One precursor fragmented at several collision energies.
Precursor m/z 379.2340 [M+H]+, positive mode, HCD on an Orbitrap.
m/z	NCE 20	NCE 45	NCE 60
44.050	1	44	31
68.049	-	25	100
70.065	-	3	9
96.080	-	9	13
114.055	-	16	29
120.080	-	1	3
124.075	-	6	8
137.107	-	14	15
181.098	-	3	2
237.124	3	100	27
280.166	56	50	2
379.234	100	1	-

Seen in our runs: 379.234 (C19H31N4O4+) tops the low-energy scan, 68.049 (C4H6N+) tops the high-energy scan.
Proposed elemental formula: C19H30N4O4. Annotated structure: CCC(=O)N1CC2OC(=O)N(C3CCN(CC(=O)N(C)C4CC4)CC3)C2C1.
